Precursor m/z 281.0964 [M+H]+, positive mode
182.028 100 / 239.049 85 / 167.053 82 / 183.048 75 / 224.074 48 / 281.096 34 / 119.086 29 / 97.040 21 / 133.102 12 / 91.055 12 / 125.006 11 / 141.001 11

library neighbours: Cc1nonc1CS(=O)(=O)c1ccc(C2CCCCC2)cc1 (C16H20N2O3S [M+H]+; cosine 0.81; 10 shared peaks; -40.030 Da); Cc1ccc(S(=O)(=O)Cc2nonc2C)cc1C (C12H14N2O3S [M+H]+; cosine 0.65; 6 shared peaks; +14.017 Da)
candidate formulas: C8H11F3N6O2 (-1.6 ppm), C13H16N2O3S (+3.4 ppm), C16H12F4 (+5.7 ppm), C15H14F2O3 (-7.1 ppm); 35 CHNOPSFCl formulas within 10 ppm
formula: C13H16N2O3S
fragments: 239.049 C10H11N2O3S+; 183.048 C9H11O2S+; 167.053 C9H11OS+; 141.001 C6H5O2S+; 125.006 C6H5OS+; 119.086 C9H11+; 97.040 C4H5N2O+; 91.055 C7H7+
diagnostic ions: 91.055 = benzyl/tropylium
groups: sulfone; benzene ring
smiles: Cc1nonc1CS(=O)(=O)c1ccc(C(C)C)cc1
instrument: Bruker timsTOF Pro 2
collision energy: 20 eV
ccs: 166.2
